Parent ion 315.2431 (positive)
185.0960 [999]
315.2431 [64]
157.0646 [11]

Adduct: [M+H]+
Formula: C20H30N2O
Fragments: 185.0960 C13H13O+
Smiles: O(CC)c1ccc2ccccc2c1CNCCCN(CC)CC
Instrument: Orbitrap ID-X
Collision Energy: NCE 20
